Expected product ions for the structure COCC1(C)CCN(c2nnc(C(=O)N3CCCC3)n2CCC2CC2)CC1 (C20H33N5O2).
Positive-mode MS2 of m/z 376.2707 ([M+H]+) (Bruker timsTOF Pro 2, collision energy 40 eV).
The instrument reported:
large (above 30% of base peak): 205.109; 208.120; 276.183; 308.209
medium (5-30%): 137.046; 194.104; 237.136; 376.272
small (below 5%): 182.104
Collision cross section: 195.8
